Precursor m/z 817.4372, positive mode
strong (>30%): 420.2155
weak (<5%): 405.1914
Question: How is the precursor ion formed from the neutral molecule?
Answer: [2M+Na]+
Question: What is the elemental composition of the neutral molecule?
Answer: C24H31NO4
Question: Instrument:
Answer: Bruker timsTOF Pro 2
Question: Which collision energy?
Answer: stepped 20/40/60 eV
Question: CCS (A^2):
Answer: 280.4
